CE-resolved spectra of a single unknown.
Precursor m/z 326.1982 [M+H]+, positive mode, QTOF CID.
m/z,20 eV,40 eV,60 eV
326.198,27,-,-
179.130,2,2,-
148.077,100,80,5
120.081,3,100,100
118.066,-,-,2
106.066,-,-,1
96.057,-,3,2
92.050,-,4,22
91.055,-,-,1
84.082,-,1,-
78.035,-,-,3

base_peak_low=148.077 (C9H10NO+); base_peak_high=120.081 (C8H10N+)
{"formula": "C18H23N5O", "name": "1-{4-[(pyridazin-3-yl)amino]piperidin-1-yl}-4-(pyridin-2-yl)butan-1-one", "smiles": "O=C(CCCc1ccccn1)N1CCC(Nc2cccnn2)CC1"}
